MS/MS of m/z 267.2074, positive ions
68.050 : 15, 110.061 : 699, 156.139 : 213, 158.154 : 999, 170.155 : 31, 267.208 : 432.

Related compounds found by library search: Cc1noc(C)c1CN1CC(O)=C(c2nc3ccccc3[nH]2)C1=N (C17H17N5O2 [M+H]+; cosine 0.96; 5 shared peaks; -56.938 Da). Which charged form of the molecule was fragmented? [M+H]+. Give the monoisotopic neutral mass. 266.1994. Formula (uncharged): C15H26N2O2. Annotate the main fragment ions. 170.155 C10H20NO+; 158.154 C9H20NO+; 156.139 C9H18NO+; 110.061 C6H8NO+. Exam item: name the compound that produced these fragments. [(3,5-dimethyl-1,2-oxazol-4-yl)methyl][(oxan-2-yl)methyl]propylamine. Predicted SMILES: CCCN(Cc1c(C)noc1C)CC1CCCCO1. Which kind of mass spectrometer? Bruker timsTOF Pro 2. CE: 20 eV. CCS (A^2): 160.8.
